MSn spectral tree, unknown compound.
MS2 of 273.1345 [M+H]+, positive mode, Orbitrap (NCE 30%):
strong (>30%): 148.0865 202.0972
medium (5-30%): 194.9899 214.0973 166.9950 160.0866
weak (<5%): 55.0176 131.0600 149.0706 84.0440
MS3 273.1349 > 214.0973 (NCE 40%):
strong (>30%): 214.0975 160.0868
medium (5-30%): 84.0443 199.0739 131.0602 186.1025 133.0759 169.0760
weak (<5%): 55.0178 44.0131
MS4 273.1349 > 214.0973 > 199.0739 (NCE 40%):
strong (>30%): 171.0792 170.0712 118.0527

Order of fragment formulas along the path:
C14H17N4O2+ -(C2H5NO)-> C12H12N3O+ -(CH3)-> C11H9N3O+
formula	C14H16N4O2
smiles	n1oc(C2CN(C(C)=O)C2)nc1-c1ncccc1CC
